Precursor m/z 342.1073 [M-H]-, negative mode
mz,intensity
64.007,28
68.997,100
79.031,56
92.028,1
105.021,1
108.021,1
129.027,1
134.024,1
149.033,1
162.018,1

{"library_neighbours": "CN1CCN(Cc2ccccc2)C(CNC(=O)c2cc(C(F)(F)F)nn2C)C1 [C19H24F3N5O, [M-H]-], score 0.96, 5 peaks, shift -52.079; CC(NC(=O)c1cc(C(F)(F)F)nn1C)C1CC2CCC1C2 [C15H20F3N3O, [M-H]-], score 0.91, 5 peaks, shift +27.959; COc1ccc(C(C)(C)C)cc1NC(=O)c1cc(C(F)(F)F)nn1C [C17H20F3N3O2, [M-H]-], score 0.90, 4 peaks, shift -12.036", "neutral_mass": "343.1144", "candidate_formulas": "C15H16F3N3O3 (+0.6 ppm), C10H19F6N3OS (-2.1 ppm), C13H13F4N7 (-6.6 ppm); 72 CHNOPSFCl formulas within 10 ppm", "formula": "C15H16F3N3O3", "name": "N-[(2,4-dimethoxyphenyl)methyl]-1-methyl-3-(trifluoromethyl)-1H-pyrazole-5-carboxamide", "smiles": "COc1ccc(CNC(=O)c2cc(C(F)(F)F)nn2C)c(OC)c1", "instrument": "Bruker timsTOF Pro 2", "collision_energy": "60 eV", "ccs": "180.6"}
